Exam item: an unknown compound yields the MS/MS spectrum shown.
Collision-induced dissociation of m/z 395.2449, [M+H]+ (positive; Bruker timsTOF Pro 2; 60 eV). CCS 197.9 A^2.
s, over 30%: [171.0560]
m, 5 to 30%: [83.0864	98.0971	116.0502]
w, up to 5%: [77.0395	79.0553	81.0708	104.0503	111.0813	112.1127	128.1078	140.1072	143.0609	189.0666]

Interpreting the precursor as [M+H]+ gives M = 395.2449 - 1.0073, i.e. 394.2376 Da.
Of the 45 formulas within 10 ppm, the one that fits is C23H30N4O2 (+1.9 ppm, RDBE 11).
So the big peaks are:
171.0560 C10H7N2O+, loss of C13H24N2O
143.0609 C9H7N2+, loss of C14H24N2O2
98.0971 C6H12N+, loss of C17H19N3O2
83.0864 C6H11+, loss of C17H20N4O2
81.0708 C6H9+, loss of C17H22N4O2
Candidate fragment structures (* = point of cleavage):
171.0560 *C(=O)c1cn(-c2ccccc2)cn1
143.0609 *c1cn(-c2ccccc2)cn1
98.0971 *N1CCC(*)(C)CC1
83.0864 *C1CCC(C)C1
Match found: C23H30N4O2 / CC1CCC(C(=O)N2CCC(C)(NC(=O)c3cn(-c4ccccc4)cn3)CC2)C1
